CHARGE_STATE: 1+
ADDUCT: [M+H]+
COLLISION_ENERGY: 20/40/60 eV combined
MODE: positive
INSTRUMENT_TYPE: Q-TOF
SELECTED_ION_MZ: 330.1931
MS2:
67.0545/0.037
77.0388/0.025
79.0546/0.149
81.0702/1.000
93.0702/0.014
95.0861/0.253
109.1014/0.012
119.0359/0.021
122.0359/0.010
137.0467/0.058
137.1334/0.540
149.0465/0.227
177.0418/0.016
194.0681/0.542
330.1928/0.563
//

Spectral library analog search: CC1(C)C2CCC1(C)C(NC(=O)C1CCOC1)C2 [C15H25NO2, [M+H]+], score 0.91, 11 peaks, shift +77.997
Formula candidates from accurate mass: C12H26F3N5S (-0.8 ppm), C17H23N5O2 (+2.0 ppm), C15H28N3O3P (-3.1 ppm), C16H28ClN3O2 (-3.6 ppm); 26 CHNOPSFCl formulas within 10 ppm
What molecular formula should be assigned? C17H23N5O2
Structure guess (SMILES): CC1(C)C2CCC1(C)C(NC(=O)Cn1[nH]cc3c(=O)ncnc1-3)C2
